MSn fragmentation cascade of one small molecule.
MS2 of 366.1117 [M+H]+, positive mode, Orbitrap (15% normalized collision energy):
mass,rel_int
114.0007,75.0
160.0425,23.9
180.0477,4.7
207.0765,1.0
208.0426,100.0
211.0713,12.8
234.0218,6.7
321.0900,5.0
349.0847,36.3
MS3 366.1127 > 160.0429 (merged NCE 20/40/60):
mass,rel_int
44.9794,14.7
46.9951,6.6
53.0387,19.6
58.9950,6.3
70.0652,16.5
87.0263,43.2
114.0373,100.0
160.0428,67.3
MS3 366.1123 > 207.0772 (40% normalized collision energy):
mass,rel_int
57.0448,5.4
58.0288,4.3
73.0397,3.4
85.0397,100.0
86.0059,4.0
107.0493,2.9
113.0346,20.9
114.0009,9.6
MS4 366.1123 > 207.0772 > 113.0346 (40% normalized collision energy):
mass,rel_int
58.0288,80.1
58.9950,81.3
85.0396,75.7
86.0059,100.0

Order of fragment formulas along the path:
C16H20N3O5S+ -(C10H10N2O3)-> C6H10NO2S+
C16H20N3O5S+ -(C6H9NO2S)-> C10H11N2O3+ -(C6H6O)-> C4H5N2O2+
Formula: C16H19N3O5S
Class: Beta lactams
Np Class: Amino acids and Peptides; β-lactams; Penicillins
Name: amoxicillin
Smiles: C1(C(=O)O)N2C(=O)C(NC(=O)C(N)c3ccc(O)cc3)C2SC1(C)C
Reported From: Podophyllum peltatum, Arundo donax
